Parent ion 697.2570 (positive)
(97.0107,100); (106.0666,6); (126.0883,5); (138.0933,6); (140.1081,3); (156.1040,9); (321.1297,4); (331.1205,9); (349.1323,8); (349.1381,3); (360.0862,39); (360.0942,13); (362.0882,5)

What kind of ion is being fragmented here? [2M+H]+. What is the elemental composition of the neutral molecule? C16H20N4O3S. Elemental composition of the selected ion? C32H41N8O6S2+. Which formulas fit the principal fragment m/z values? 126.0883 C5H10N4+; 106.0666 C7H8N+; 97.0107 C5H5S+. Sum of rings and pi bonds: 9. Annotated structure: O=C(O)CCC1CCCN(C(=O)c2cn(Cc3cccs3)nn2)C1. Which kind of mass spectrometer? Bruker timsTOF Pro 2. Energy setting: 60 eV. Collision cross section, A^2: 242.4.
